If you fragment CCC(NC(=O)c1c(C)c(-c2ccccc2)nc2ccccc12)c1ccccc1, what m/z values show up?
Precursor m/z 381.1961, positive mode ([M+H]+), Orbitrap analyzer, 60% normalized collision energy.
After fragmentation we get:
91.054 (10), 115.054 (5), 142.065 (21), 160.076 (2), 217.089 (38), 218.097 (43), 219.105 (7), 220.113 (19), 235.124 (8), 236.108 (3), 246.092 (14), 263.118 (100)
